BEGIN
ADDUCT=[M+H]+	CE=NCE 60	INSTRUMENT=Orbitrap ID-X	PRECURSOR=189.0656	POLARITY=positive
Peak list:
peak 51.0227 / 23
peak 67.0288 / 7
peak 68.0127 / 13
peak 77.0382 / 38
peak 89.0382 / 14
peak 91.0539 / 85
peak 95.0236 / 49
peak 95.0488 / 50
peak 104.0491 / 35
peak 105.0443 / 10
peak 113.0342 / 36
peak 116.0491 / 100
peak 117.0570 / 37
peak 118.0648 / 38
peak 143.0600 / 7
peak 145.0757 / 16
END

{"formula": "C10H8N2O2", "precursor_ion": "C10H9N2O2+", "diagnostic_ions": "77.0382 = phenyl", "smiles": "O=C(O)c1cncn1-c1ccccc1", "name": "1-phenyl-1H-imidazole-5-carboxylic acid"}
